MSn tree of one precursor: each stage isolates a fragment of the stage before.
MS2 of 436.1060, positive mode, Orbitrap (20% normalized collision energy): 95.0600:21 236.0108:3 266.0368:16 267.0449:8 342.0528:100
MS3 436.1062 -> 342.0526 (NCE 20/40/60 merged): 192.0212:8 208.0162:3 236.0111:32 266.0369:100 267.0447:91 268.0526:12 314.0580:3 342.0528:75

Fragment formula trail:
C23H19ClN3O4+ -(C5H6N2)-> C18H13ClNO4+
ADDUCT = [M+H]+
FORMULA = C23H18ClN3O4
SMILES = O=C(O)COc1ccccc1C(Nc1ccccn1)c1cc(Cl)c2cccnc2c1O
NAME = Mcl1-IN-1
